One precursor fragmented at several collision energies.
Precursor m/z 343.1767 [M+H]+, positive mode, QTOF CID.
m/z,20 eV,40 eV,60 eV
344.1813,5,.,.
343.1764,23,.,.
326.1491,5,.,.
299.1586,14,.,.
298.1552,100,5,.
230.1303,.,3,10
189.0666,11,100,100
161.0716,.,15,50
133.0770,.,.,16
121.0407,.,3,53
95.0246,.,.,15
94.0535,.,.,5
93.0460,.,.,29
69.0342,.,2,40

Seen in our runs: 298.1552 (C17H20N3O2+) tops the low-energy scan, 189.0666 (C10H9N2O2+) tops the high-energy scan.
Fragments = 298.1552 C17H20N3O2+, 189.0666 C10H9N2O2+, 161.0716 C9H9N2O+, 133.0770 C8H9N2+, 121.0407 C6H5N2O+, 95.0246 C4H3N2O+, 93.0460 C5H5N2+, 69.0342 C4H5O+
Formula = C18H22N4O3
Smiles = NC(=O)C1C2CCCC2CN1C(=O)c1ccnc(NC(=O)C2CC2)c1
Name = 2-(2-cyclopropaneamidopyridine-4-carbonyl)-octahydrocyclopenta[c]pyrrole-1-carboxamide
